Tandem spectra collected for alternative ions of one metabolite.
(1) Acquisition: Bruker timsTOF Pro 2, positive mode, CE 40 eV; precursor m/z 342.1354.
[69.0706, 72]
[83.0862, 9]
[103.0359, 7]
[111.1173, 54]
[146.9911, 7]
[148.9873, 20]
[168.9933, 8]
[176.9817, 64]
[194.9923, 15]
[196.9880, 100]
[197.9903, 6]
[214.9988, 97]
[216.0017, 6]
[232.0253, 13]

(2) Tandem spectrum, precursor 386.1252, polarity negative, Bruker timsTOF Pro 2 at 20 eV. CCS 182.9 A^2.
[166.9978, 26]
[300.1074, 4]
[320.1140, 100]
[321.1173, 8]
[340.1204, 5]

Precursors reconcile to 341.1281 from 342.1354 as [M+H]+, 341.1270 from 386.1252 as [M+HCOO]-.
Formula	C14H22F3NO3S
Fragments	from the [M+HCOO]- precursor, 340.1204 C14H21F3NO3S-, 320.1140 C14H20F2NO3S-, 300.1074 C14H19FNO3S-, 166.9978 C5H5F2O2S-
Smiles	CC1(C)C(CNC(=O)C2CS(=O)(=O)CC2C(F)(F)F)C1(C)C
